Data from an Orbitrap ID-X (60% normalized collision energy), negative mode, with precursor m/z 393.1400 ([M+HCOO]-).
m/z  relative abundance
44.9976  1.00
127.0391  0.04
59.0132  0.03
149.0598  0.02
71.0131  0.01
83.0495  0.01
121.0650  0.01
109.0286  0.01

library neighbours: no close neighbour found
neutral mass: 348.1420
formula: C15H24O9
fragments: 44.9976 CHO2-
diagnostic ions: 59.0132 = acetate or sugar cross-ring ion
class: Prenol lipids
np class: Terpenoids; Monoterpenoids
smiles: C1(O)C(OC2OC=CC3C(O)CC(C)(O)C23)OC(CO)C(O)C1O
name: Ajugol
reported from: Rehmannia glutinosa, Verbascum thapsus and 61 more
